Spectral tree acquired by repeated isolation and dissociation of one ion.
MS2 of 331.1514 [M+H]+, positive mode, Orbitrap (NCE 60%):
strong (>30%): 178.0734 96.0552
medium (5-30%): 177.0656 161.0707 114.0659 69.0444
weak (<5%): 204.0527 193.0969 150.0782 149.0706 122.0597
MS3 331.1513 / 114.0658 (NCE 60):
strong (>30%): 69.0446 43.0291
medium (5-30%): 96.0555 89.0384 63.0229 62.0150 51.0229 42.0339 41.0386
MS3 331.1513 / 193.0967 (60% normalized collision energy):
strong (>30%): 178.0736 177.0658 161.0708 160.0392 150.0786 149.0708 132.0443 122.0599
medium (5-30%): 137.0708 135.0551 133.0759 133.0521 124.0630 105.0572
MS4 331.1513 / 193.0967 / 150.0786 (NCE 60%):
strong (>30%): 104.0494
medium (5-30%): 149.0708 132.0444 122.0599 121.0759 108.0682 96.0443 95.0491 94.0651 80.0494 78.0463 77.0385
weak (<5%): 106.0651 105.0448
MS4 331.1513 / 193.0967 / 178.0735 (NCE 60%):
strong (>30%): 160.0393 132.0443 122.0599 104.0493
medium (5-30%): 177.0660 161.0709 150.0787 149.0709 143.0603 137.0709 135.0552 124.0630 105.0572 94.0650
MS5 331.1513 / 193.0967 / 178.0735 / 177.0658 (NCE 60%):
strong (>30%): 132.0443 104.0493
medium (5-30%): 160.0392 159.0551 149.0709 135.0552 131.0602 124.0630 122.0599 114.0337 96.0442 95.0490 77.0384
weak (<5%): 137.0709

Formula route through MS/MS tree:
C15H19N6O3+, minus C5H6N4O gives C10H13N2O2+, minus C2H3O gives C8H10N2O+
C15H19N6O3+, minus C5H6N4O gives C10H13N2O2+, minus CH3 gives C9H10N2O2+, minus H gives C9H9N2O2+
formula: C15H18N6O3
smiles: COc1cc2c(cc1NC(=O)NCc1cnn(C)n1)NC(=O)CC2
